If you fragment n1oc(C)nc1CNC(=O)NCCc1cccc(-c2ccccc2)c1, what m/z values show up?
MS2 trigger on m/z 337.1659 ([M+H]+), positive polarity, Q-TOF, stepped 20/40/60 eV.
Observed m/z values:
| m/z | rel. int. | ion |
|---|---|---|
| 114.0666 | 100 | C4H8N3O+ |
| 165.0706 | 9 | C13H9+ |
| 166.0770 | 10 | C13H10+ |
| 179.0854 | 5 | C14H11+ |
| 181.1014 | 8 | C14H13+ |
Ion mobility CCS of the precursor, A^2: 171.9
